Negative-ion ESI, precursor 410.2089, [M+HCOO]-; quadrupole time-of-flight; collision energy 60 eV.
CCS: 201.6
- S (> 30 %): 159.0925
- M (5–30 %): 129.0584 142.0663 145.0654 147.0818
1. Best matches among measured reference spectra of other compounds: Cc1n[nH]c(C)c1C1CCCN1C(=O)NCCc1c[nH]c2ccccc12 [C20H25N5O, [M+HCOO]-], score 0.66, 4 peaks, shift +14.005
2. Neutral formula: C22H27N3O2
3. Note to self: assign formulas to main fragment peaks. 159.0925 C10H11N2-, 147.0818 C10H11O-, 145.0654 C10H9O-, 142.0663 C10H8N-, 129.0584 C9H7N-
4. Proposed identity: 1-(2-benzyl-3-hydroxy-2-methylpropyl)-3-[2-(1H-indol-3-yl)ethyl]urea
5. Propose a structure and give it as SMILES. CC(CO)(CNC(=O)NCCc1c[nH]c2ccccc12)Cc1ccccc1
